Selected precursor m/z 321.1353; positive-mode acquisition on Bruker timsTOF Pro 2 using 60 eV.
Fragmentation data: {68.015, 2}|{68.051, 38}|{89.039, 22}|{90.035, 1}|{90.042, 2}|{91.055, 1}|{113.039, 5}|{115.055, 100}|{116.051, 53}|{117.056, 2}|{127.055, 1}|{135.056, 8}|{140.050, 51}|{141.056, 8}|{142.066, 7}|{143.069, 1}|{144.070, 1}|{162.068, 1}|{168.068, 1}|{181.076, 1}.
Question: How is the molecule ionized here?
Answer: [M+H]+
Question: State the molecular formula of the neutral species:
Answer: C18H16N4O2
Question: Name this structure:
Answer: N-[1-(3-cyanophenyl)cyclopropyl]-2-cyclopropyl-6-oxo-1,6-dihydropyrimidine-4-carboxamide
Question: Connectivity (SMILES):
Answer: N#Cc1cccc(C2(NC(=O)c3cc(=O)[nH]c(C4CC4)n3)CC2)c1
